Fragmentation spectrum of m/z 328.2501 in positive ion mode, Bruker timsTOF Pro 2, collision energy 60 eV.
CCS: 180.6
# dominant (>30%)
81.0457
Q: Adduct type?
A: [M+H]+
Q: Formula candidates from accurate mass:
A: C19H29N5 (+1.6 ppm), C16H30FN5O (-1.9 ppm), C18H33NO4 (+5.7 ppm); 7 CHNOPSFCl formulas within 10 ppm
Q: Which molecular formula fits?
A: C19H29N5
Q: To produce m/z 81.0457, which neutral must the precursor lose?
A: C15H25N3
Q: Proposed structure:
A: Cc1cccc(NCC2CCN(Cc3cnn(C(C)(C)C)c3)C2)n1
